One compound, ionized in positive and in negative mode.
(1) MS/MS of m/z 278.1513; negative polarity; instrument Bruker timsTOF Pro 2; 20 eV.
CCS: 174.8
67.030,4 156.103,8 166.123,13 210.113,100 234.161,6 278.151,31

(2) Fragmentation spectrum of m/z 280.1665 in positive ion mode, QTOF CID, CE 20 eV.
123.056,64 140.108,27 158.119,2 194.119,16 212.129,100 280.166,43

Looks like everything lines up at 279.1586 from 278.1513 as [M-H]-, 279.1592 from 280.1665 as [M+H]+ neutral.
- Molecular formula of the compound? C14H21N3O3
- Main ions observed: from the [M-H]- precursor, 234.161 C13H20N3O-, 210.113 C11H16NO3-, 166.123 C10H16NO-, 156.103 C8H14NO2-, 67.030 C3H3N2-
- Inferred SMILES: O=C(CCn1cccn1)N1CCCC(CC(=O)O)CC1
